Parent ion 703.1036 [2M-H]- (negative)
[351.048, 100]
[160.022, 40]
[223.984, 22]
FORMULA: C15H16N2O4S2
GROUPS: carboxylic acid; sulfonamide; benzene ring; piperidine; thiazole
SMILES: O=C(O)C1CCCCN1S(=O)(=O)c1csc(-c2ccccc2)n1
INSTRUMENT: Bruker timsTOF Pro 2
COLLISION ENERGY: stepped 20/40/60 eV
CCS: 239.5
